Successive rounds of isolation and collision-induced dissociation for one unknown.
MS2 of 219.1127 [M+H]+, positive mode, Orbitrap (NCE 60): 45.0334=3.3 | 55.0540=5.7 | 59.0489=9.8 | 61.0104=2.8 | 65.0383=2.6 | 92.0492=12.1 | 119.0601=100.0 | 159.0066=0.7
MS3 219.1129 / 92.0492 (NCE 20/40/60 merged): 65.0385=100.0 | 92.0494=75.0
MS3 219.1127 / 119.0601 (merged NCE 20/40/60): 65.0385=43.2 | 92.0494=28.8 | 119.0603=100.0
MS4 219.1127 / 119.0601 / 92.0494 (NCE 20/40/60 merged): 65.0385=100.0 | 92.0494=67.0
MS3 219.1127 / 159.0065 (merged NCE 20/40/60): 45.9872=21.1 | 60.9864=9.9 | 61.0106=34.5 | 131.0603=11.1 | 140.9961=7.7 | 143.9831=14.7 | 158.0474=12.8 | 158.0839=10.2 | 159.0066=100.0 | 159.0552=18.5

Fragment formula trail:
C12H15N2O2+, minus C5H8O2 gives C7H7N2+, minus CHN gives C6H6N+
Suggest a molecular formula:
C12H14N2O2
Structure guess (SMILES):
CC(C)C(C(=O)O)n1cnc2ccccc21
